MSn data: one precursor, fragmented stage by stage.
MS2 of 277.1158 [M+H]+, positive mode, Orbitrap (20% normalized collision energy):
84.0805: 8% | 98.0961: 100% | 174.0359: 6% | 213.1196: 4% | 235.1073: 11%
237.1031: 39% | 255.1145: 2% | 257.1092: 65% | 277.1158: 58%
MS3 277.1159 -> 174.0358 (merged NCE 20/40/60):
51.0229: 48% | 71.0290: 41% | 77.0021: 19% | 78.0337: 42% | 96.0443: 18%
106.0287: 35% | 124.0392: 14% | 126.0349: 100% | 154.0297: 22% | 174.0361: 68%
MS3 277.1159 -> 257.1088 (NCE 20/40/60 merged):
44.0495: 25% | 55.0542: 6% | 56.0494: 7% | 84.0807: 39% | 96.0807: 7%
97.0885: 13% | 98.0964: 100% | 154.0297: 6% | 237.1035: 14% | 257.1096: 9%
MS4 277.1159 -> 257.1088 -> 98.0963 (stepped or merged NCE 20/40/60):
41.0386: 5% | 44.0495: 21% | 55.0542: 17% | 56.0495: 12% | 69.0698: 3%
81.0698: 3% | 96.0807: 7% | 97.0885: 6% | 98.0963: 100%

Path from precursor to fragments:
C12H16F3N2O2+ -(C5H10FN)-> C7H6F2NO2+
C12H16F3N2O2+ -(FH)-> C12H15F2N2O2+ -(C6H3F2NO2)-> C6H12N+
{"formula": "C12H15F3N2O2", "smiles": "O=C(O)c1cn(CC2CCCCN2)cc1C(F)(F)F"}
